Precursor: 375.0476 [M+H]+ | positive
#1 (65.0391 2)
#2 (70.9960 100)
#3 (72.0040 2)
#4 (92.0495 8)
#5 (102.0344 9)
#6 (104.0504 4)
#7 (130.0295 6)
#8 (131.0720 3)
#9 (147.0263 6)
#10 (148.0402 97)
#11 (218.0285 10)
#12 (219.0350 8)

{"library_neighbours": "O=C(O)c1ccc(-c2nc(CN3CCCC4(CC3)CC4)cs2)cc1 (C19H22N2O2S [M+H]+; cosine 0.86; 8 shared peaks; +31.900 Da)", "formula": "C17H14N2O4S2", "fragments": "219.0350 C11H9NO2S+; 218.0285 C11H8NO2S+; 92.0495 C6H6N+", "name": "3-(4-{[(5-methylpyridin-2-yl)sulfonyl]methyl}-1,3-thiazol-2-yl)benzoic acid", "smiles": "Cc1ccc(S(=O)(=O)Cc2csc(-c3cccc(C(=O)O)c3)n2)nc1", "instrument": "Bruker timsTOF Pro 2", "collision_energy": "60 eV", "ccs": "178.7"}
